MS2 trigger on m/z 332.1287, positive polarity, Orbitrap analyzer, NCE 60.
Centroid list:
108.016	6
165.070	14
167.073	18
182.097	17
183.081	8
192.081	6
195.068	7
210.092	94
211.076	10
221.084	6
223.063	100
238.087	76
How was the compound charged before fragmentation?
[M+H]+
What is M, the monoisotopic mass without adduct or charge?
331.1208
Precursor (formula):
C21H18NO3+
Assign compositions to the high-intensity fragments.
238.087 C15H12NO2+, 223.063 C14H9NO2+, 210.092 C14H12NO+
Fragment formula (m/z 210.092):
C14H12NO+
Q: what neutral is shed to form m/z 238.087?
C6H6O
Identify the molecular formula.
C21H17NO3
Rings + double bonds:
14
Please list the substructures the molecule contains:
lactam, phenol, benzene ring
Name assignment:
BHPI
Which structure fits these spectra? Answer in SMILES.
Cc1cccc2c1NC(=O)C2(c1ccc(O)cc1)c1ccc(O)cc1
